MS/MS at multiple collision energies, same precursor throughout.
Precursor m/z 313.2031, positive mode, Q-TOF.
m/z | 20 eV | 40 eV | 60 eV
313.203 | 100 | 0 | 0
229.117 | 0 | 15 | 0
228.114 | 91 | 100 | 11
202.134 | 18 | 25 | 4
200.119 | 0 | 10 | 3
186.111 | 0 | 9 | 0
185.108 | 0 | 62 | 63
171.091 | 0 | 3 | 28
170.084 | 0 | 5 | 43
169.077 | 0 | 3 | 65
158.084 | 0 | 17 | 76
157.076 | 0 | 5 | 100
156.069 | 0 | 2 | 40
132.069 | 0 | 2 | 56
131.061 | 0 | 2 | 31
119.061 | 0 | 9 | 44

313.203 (C18H25N4O+) dominates at low energy and 157.076 (C10H9N2+) at high energy.
Adduct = [M+H]+
Formula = C18H24N4O
Smiles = O=C(NCC1CCC1)N1CCC(c2nc3ccccc3[nH]2)CC1
